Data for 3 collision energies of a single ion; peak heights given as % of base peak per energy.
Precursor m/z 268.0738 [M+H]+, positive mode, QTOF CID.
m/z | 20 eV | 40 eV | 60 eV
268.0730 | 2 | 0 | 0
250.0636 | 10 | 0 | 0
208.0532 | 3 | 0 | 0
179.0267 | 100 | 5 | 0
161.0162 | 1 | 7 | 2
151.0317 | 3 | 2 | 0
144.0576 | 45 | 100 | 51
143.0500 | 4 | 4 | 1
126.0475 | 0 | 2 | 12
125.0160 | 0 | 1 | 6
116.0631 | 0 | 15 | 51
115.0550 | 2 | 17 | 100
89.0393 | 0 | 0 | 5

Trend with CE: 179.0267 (C10H8ClO+) dominant early, 115.0550 (C9H7+) dominant late.
Which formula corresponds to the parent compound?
C13H14ClNO3
Elucidated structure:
O=C(O)CCNC(=O)C1CC1c1ccccc1Cl
